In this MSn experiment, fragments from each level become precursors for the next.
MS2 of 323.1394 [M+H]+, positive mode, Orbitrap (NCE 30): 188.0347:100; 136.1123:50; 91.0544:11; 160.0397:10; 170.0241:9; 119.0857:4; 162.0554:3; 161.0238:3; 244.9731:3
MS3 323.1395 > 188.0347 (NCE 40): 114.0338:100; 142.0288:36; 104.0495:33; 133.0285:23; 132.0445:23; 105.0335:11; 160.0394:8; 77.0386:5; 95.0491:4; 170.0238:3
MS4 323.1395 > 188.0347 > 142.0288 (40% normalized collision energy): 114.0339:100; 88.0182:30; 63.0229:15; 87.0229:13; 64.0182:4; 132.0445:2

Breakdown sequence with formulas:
C19H19N2O3+ -(C9H13N)-> C10H6NO3+ -(CH2O2)-> C9H4NO+
Formula	C19H18N2O3
Class	Hydroxycinnamic acids and derivatives
Smiles	C(=O)(NCCCc1ccccc1)C(C#N)=Cc1ccc(O)c(O)c1
Name	TYRPHOSTIN AG 555
